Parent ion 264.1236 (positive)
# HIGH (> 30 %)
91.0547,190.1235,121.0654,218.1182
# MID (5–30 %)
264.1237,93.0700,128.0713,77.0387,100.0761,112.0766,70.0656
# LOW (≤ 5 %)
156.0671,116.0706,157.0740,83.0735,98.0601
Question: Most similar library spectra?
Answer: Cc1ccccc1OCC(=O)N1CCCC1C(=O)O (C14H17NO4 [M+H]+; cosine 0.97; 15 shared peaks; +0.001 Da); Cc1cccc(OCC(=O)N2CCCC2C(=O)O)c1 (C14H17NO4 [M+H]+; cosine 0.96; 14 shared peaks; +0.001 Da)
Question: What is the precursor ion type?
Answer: [M+H]+
Question: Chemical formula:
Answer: C14H17NO4
Question: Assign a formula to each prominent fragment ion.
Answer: 218.1182 C13H16NO2+, 190.1235 C12H16NO+, 121.0654 C8H9O+, 93.0700 C7H9+, 91.0547 C7H7+
Question: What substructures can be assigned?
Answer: carboxylic acid; amide; benzene ring; pyrrolidine
Question: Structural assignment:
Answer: Cc1ccc(OCC(=O)N2CCCC2C(=O)O)cc1
Question: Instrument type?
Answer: Bruker timsTOF Pro 2
Question: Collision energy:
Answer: stepped 20/40/60 eV
